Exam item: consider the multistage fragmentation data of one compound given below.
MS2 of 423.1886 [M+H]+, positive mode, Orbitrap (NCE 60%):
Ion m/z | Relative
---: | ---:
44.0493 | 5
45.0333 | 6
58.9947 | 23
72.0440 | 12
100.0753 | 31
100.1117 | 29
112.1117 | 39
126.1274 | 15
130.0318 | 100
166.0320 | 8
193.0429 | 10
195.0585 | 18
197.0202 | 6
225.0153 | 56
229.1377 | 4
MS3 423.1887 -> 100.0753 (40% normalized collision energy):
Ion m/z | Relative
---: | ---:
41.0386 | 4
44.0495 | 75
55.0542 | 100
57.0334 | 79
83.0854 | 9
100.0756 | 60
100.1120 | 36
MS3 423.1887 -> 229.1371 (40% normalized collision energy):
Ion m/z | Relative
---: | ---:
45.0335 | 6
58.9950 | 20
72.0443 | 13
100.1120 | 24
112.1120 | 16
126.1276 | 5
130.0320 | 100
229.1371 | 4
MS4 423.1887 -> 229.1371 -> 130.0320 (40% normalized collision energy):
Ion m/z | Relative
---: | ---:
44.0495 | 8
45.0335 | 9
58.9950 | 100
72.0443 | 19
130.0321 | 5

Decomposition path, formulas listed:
C20H31N4O2S2+ -(C15H21N3OS2)-> C5H10NO+
C20H31N4O2S2+ -(C9H10N2OS)-> C11H21N2OS+ -(C6H13N)-> C5H8NOS+
Question: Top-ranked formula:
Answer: C20H30N4O2S2
Question: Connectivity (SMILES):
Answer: Cc1sc2nc(CSC(C)C(=O)NCCN3CCCC(C)C3)[nH]c(=O)c2c1C
